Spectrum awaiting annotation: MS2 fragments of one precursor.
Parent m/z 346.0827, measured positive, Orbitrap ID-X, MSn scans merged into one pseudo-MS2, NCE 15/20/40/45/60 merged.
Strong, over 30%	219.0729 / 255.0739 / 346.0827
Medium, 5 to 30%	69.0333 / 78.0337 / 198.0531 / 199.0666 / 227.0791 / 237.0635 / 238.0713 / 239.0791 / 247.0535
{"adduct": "[M+H]+", "neutral_mass": "345.0759", "precursor_ion": "C14H15F3N3O2S+", "fragments": "247.0535 C12H11N2O2S+; 239.0791 C12H10F3N2+; 237.0635 C12H8F3N2+; 219.0729 C12H9F2N2+; 199.0666 C12H8FN2+; 78.0337 C5H4N+", "formula": "C14H14F3N3O2S", "rdbe": "8", "groups": "aniline nitrogen; sulfonamide; benzene ring; pyridine; trifluoromethyl", "smiles": "CN(C)S(=O)(=O)c1ccc(Nc2cccc(C(F)(F)F)c2)nc1"}
